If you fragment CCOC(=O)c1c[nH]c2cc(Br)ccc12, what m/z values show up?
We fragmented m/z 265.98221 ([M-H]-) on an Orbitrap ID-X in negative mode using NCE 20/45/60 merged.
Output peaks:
Big peaks (> 30 %): 78.91827 [Br-] 193.96020 [C8H5BrN-] 265.98113 [C11H9BrNO2-]. Mid-size peaks (5–30 %): 237.94992 [C9H5BrNO2-]. Small peaks (≤ 5 %): 192.95249 [C8H4BrN-] 219.93944 [C9H3BrNO-].
